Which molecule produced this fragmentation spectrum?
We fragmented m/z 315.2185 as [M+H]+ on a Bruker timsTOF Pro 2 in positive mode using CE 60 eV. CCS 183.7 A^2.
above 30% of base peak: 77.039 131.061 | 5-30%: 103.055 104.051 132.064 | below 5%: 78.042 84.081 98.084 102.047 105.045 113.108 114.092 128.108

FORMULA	C18H26N4O
SMILES	c12cc(CN3CCN(C4CCOCC4)CC3C)ccc1cn[nH]2
